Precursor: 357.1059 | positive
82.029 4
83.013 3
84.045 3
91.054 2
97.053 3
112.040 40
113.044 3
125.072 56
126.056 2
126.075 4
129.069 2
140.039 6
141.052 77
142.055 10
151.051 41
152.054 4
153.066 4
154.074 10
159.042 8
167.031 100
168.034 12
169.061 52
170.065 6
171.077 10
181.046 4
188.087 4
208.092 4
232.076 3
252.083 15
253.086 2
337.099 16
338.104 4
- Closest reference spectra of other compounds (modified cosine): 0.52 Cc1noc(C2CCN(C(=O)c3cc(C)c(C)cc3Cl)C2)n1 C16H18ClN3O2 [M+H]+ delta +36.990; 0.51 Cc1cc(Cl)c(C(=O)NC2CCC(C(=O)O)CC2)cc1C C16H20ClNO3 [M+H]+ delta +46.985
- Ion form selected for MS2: [M+H]+
- Formulas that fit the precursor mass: C16H15F3N2O4 (+0.7 ppm), C19H17FN2O2S (-2.4 ppm), C13H22ClF5OS (-3.9 ppm), C27H13F (-4.2 ppm); 112 CHNOPSFCl formulas within 10 ppm
- Which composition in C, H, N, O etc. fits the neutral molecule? C16H15F3N2O4
- Major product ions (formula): 337.099 C16H15F2N2O4+, 181.046 C10H7F2O+, 169.061 C7H9N2O3+, 159.042 C8H6F3+, 154.074 C7H10N2O2+
- Class-specific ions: 91.054 = benzyl/tropylium
- Does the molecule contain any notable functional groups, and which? ester, benzene ring, pyrimidine, trifluoromethyl
- Canonical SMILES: Cn1c(COC(=O)Cc2cccc(C(F)(F)F)c2)cc(=O)n(C)c1=O
- Instrument: Bruker timsTOF Pro 2
- CE: 40 eV
- CCS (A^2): 170.0
